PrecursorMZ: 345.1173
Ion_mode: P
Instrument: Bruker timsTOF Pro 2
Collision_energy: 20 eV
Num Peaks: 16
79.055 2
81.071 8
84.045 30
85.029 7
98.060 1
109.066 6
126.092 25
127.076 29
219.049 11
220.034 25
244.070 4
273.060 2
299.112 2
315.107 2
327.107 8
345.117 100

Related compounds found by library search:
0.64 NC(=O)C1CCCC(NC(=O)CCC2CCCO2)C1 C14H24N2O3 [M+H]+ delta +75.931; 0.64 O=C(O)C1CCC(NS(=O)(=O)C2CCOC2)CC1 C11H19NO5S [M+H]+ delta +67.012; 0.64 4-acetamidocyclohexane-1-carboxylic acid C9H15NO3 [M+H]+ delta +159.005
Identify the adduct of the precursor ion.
[M+H]+
Neutral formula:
C14H15F3N4O3
Structure, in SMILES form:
c1nc(-c2noc(CCC3CCCO3)n2)cnc1OCC(F)(F)F
